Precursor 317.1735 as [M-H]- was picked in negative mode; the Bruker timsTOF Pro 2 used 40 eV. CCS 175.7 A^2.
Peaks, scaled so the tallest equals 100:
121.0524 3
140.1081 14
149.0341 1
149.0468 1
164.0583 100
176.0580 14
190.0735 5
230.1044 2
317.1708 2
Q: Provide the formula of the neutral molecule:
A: C15H22N6O2
Q: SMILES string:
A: CCCNC(=O)C1CCCN(c2nc3c(cnn3C)c(=O)[nH]2)C1
